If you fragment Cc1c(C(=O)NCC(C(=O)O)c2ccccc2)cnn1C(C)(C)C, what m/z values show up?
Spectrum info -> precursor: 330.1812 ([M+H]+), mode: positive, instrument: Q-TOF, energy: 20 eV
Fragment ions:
intense (30-100%) | 109.0400 165.1029 274.1196
moderate (5-30%) | 127.0507 166.1017 256.1090 330.1819
faint (0-5%) | 228.1134 312.1712
Ion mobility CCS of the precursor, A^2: 182.6
